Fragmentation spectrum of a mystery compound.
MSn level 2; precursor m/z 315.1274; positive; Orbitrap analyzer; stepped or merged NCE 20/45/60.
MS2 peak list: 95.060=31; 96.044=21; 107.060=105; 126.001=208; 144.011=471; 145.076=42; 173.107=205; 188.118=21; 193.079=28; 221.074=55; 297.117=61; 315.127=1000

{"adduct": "[M+H]+", "formula": "C16H18N4OS", "smiles": "Cc1nc(C(=O)N2CCC3CN(c4ccccn4)CC32)cs1"}
